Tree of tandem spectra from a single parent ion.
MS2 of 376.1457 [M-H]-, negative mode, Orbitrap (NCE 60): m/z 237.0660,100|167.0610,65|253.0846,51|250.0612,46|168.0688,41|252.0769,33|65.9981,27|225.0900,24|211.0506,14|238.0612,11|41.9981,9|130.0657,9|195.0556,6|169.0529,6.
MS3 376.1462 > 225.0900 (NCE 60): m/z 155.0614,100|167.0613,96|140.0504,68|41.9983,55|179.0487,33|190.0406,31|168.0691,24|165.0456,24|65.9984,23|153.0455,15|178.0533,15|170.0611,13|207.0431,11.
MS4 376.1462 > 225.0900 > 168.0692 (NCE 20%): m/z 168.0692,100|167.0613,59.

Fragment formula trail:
C22H19FN3O2- -(C9H8FO)-> C13H11N3O- -(C2H3NO)-> C11H8N2-
Formula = C22H20FN3O2
Smiles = Cc1[nH]c2ccccc2c1C1=C(NCCc2ccc(F)cc2)C(=O)N(C)C1=O
Name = IM-12
